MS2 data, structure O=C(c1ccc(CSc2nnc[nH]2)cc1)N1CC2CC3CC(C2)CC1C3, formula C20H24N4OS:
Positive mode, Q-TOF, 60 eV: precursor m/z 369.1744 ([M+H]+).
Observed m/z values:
77.0389		9
79.0546		12
90.0475		8
91.0548		100
93.0706		12
105.0708		29
107.0858		6
117.0707		6
118.0418		11
129.0710		6
131.0866		12
143.0866		6
150.1284		27
240.1745		7
268.1692		9
269.1750		7
CCS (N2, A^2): 191.4
